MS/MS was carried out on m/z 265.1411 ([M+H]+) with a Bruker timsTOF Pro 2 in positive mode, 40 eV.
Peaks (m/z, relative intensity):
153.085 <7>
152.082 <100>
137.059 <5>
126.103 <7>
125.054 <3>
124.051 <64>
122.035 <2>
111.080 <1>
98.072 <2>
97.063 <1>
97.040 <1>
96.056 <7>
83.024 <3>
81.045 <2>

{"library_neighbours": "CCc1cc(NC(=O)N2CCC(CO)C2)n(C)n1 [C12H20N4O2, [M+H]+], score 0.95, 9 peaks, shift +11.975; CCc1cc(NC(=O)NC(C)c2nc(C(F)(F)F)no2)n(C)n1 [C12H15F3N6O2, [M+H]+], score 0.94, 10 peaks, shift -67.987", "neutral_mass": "264.1335", "formula": "C11H16N6O2", "precursor_ion": "C11H17N6O2+", "fragments": "152.082 C7H10N3O+, 126.103 C6H12N3+, 124.051 C5H6N3O+", "smiles": "CCc1cc(NC(=O)NCc2nc(C)no2)n(C)n1"}
